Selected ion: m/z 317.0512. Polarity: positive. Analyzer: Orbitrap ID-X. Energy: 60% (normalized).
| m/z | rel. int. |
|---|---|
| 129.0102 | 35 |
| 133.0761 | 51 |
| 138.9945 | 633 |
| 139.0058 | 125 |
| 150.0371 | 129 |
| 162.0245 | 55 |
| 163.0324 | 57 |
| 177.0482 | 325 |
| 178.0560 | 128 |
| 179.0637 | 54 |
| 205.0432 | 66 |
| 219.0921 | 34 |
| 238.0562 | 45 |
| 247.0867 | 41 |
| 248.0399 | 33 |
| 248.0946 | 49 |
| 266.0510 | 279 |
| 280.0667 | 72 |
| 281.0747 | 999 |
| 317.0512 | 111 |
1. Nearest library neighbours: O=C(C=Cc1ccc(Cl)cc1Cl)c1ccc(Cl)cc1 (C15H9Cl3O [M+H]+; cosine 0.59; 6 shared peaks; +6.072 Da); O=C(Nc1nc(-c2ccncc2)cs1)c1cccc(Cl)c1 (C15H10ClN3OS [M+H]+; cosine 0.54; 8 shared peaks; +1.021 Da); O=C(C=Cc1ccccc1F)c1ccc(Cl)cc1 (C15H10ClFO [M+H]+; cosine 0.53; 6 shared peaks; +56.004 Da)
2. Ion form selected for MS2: [M+H]+
3. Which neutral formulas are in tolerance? C16H13ClN2OS (+0.7 ppm), C7H14F5N2O2PS (+1.7 ppm), C11H13ClF4N2S (+4.8 ppm); 38 CHNOPSFCl formulas within 5 ppm
4. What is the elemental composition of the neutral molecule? C16H13ClN2OS
5. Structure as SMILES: Cc1cc(C)c2c(N)c(C(=O)c3cccc(Cl)c3)sc2n1
